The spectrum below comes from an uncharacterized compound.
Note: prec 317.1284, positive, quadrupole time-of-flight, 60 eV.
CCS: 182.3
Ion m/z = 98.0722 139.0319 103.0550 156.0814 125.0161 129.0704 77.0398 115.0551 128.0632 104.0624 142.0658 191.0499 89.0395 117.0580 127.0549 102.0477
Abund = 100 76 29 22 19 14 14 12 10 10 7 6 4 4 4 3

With [M+H]+ as the ion type, we get M = 317.1284 - 1.0073 = 316.1211.
At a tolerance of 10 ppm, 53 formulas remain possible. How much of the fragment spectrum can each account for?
C11H18FN6O2P -0.5 ppm, 100%
C10H14F2N8O2 +1.1 ppm, 100%
C15H17ClN6 +2.5 ppm, 100%
C13H13FN8O +4.7 ppm, 100%
C10H17FN8OS -6.0 ppm, 100%
Coverage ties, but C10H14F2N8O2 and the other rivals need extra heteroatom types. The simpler C15H17ClN6 is right (+2.5 ppm; RDBE 10).
Key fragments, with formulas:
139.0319 C8H8Cl+, loss of C7H10N6
125.0161 C7H6Cl+, loss of C8H12N6; chlorobenzyl
104.0624 C8H8+, loss of C7H10ClN6
103.0550 C8H7+, loss of C7H11ClN6
98.0722 C4H8N3+, loss of C11H10ClN3
89.0395 C7H5+, loss of C8H13ClN6
77.0398 C6H5+, loss of C9H13ClN6; phenyl
Structural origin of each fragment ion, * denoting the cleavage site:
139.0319 *Cc1ccc(Cl)c(C)c1
125.0161 *c1ccc(Cl)c(C)c1
104.0624 *Cc1ccc(*)c(C)c1
103.0550 *Cc1ccc(*)c(C)c1
Our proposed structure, Cc1nc(C)n(Cc2cn(Cc3ccc(Cl)c(C)c3)nn2)n1, matches the formula C15H17ClN6.
